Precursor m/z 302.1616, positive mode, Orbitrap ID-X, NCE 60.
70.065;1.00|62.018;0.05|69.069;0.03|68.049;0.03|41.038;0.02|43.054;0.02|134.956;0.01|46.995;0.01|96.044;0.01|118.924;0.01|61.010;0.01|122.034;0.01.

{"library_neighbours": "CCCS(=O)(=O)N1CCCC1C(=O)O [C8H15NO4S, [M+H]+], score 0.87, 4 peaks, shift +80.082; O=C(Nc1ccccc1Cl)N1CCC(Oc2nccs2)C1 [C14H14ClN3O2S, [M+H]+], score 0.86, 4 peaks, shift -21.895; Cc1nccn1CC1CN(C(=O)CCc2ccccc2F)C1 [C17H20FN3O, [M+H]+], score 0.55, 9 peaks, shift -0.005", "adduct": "[M+H]+", "formula": "C15H19N5O2", "fragments": "70.065 C4H8N+, 69.069 C5H9+", "diagnostic_ions": "70.065 = pyrrolinium (proline/pyrrolidine immonium)", "smiles": "N#Cc1nccnc1OC1CCN(C(=O)NC2CCCC2)C1"}
